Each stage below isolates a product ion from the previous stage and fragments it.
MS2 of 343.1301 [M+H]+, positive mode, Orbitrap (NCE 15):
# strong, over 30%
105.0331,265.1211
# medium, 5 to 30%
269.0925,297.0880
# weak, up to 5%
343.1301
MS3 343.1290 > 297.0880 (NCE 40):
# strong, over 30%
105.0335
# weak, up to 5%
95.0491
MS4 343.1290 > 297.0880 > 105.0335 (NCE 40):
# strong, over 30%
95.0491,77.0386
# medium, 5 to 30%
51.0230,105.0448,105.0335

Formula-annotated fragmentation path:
C18H19N2O5+ -(C2H6O)-> C16H13N2O4+ -(C9H8N2O3)-> C7H5O+
1. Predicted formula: C18H18N2O5
2. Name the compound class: Organic acids and derivatives > Carboxylic acids and derivatives > Amino acids, peptides, and analogues
3. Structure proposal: CCOC(=O)C(Cc1ccc([N+](=O)[O-])cc1)NC(=O)c1ccccc1
